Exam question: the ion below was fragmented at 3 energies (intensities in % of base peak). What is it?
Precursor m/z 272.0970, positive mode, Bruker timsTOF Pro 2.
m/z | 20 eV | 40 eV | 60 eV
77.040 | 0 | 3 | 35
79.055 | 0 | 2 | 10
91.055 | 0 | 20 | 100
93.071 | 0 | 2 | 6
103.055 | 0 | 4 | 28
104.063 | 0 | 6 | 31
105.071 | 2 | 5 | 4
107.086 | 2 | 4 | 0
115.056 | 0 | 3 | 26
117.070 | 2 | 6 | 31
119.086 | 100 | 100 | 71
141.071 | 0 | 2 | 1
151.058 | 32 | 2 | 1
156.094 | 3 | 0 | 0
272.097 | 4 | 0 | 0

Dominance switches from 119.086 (C9H11+) to 91.055 (C7H7+) across the collision energy range.
PRECURSOR_TYPE: [M+H]+. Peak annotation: 151.058 C9H11S+; 119.086 C9H11+; 117.070 C9H9+; 104.063 C8H8+; 103.055 C8H7+; 91.055 C7H7+; 77.040 C6H5+. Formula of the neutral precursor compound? C13H13N5S. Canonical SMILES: Cc1ccc(C)c(CSc2ccc3nnnn3n2)c1.
